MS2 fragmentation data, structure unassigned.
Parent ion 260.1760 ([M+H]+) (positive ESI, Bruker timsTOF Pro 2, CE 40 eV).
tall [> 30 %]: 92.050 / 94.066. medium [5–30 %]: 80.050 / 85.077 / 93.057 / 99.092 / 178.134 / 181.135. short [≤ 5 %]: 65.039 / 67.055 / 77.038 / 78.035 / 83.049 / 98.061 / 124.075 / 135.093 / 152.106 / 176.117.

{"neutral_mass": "259.1685", "precursor_ion": "C15H22N3O+", "fragments": "181.135 C10H17N2O+; 178.134 C10H16N3+; 99.092 C5H11N2+; 94.066 C6H8N+; 93.057 C6H7N+; 92.050 C6H6N+; 85.077 C4H9N2+; 80.050 C5H6N+", "formula": "C15H21N3O", "rdbe": "7", "groups": "amide; tertiary amine; pyridine; piperazine", "smiles": "O=C(C1CCC1)N1CCN(Cc2cccnc2)CC1"}
